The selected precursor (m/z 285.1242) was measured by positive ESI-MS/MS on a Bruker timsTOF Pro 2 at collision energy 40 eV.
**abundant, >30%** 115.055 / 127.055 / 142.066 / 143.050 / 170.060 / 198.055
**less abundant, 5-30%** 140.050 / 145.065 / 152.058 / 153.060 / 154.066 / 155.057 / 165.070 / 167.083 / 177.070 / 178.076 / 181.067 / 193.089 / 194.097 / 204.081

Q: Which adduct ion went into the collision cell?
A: [M+H]+
Q: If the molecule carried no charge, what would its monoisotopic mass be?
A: 284.1161
Q: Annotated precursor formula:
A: C16H17N2O3+
Q: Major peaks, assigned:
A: 198.055 C12H8NO2+; 170.060 C11H8NO+; 167.083 C8H11N2O2+; 152.058 C7H8N2O2+; 142.066 C10H8N+
Q: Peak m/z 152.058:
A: C7H8N2O2+
Q: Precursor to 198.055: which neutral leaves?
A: C4H9NO
Q: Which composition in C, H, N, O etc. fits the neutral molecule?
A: C16H16N2O3
Q: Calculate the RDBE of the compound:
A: 10
Q: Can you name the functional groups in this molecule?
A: amide; alcohol; benzene ring
Q: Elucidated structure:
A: c12onc(C(=O)NC3CCC3O)c1CCc1ccccc1-2
Q: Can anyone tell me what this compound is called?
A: rac-N-[(1R,2R)-2-hydroxycyclobutyl]-4H,5H-naphtho[2,1-d][1,2]oxazole-3-carboxamide
